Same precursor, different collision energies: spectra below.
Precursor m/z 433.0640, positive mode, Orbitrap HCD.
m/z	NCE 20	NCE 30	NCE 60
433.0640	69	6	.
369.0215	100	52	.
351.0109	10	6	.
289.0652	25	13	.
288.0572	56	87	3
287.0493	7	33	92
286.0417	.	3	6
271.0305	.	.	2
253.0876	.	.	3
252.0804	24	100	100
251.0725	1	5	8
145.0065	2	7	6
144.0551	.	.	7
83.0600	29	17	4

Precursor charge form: [M+H]+
Give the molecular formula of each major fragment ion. 351.0109 C14H9ClFN4O2S+, 289.0652 C14H11ClFN4+, 287.0493 C14H9ClFN4+, 83.0600 C4H7N2+
What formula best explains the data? C18H14ClFN6O2S
Structure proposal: Cn1cc(S(=O)(=O)Nc2nc3ccccc3nc2Nc2ccc(F)c(Cl)c2)cn1
